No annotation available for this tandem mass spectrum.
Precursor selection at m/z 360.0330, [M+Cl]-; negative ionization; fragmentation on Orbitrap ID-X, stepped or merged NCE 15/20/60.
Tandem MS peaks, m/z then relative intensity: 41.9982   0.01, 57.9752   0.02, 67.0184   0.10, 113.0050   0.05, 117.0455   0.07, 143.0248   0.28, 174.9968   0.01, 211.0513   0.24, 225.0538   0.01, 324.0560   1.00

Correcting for [M+Cl]-, the parent compound comes out at 360.0330 - 34.9694 = 325.0636 Da.
With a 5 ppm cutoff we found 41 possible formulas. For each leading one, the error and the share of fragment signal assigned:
C15H11N5O2S +0.8 ppm, 100%
C13H13FN3O4P +2.5 ppm, 99%
C12H12FN5O3S -2.7 ppm, 100%
C12H9F2N5O4 +4.1 ppm, 99%
Result: C15H11N5O2S (+0.8 ppm, RDBE 13). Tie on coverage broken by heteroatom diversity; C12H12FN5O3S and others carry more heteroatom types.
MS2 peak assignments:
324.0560 C15H10N5O2S-, loss of hydrogen chloride (ClH)
67.0184 C4H3O-, loss of C11H8ClN5OS
Solution: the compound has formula C15H11N5O2S and SMILES Cc1nnc2sc(-c3ccc(NC(=O)c4ccco4)cc3)nn12.
